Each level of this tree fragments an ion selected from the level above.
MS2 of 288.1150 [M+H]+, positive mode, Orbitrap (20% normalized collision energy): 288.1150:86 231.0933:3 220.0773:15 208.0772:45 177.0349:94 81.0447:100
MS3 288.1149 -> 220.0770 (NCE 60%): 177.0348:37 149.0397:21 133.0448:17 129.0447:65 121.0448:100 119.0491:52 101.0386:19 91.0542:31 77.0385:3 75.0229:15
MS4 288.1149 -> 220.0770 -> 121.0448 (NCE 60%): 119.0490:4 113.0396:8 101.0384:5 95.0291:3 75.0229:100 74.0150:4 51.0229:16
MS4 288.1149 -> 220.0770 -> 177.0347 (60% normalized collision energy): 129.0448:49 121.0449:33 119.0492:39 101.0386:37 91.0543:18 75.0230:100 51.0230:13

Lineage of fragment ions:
C15H15FN3O2+ -(C3H4N2)-> C12H11FNO2+ -(C4H5NO2)-> C8H6F+
C15H15FN3O2+ -(C3H4N2)-> C12H11FNO2+ -(C2H5N)-> C10H6FO2+
formula: C15H14FN3O2
smiles: Cc1c(C(=O)N(C)Cc2cn[nH]c2)oc2ccc(F)cc12
